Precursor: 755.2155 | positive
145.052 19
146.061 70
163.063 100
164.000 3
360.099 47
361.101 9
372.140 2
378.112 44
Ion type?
[2M+H]+
What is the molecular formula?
C17H19N3O5S
Write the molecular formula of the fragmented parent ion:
C34H39N6O10S2+
Assigned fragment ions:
378.112 C17H20N3O5S+; 146.061 C9H8NO+
What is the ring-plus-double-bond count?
10
Compound:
1-{[1-(oxan-4-yl)-1H-pyrazol-4-yl]sulfonyl}-2,3-dihydro-1H-indole-7-carboxylic acid
Write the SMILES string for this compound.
O=C(O)c1cccc2c1N(S(=O)(=O)c1cnn(C3CCOCC3)c1)CC2
MS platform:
Bruker timsTOF Pro 2
Energy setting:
40 eV
CCS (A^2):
266.6
